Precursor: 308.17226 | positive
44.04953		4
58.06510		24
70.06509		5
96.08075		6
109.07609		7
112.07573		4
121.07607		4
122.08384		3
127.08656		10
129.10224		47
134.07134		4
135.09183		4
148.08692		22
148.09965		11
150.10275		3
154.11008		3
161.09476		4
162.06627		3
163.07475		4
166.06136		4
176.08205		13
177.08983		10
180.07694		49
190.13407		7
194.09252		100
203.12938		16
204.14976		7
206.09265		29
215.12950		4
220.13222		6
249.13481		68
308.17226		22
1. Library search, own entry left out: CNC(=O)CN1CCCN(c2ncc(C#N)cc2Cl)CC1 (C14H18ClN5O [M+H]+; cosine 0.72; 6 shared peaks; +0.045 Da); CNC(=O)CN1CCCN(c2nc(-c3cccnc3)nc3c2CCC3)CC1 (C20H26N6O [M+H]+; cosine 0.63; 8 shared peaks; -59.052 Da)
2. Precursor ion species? [M+H]+
3. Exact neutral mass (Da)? 307.1644
4. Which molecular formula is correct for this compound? C14H21N5O3
5. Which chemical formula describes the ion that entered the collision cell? C14H22N5O3+
6. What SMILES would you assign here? CNC(=O)CN1CCCN(c2nccc(C)c2[N+](=O)[O-])CC1
7. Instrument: Orbitrap ID-X
8. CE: NCE 30
